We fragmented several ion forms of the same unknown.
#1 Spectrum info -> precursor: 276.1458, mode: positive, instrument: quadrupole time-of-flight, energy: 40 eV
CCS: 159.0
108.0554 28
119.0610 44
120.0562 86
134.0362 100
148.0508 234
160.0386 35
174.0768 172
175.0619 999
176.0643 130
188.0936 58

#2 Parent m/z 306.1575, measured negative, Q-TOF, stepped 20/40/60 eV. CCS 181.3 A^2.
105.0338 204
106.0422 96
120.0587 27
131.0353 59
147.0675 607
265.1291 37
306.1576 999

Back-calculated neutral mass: 307.1647 from 276.1458 as [M+H-CH3OH]+, 307.1648 from 306.1575 as [M-H]-.
Formula: C14H21N5O3
Fragments: from the [M+H-CH3OH]+ precursor, 188.0936 C9H10N5+; 175.0619 C8H7N4O+; 174.0768 C8H8N5+; 148.0508 C7H6N3O+; 120.0562 C6H6N3+
Smiles: COCCC(COC)NC(=O)c1c[nH]nc1-c1cnn(C)c1
Name: N-(1,4-dimethoxybutan-2-yl)-1'-methyl-1H,1'H-[3,4'-bipyrazole]-4-carboxamide
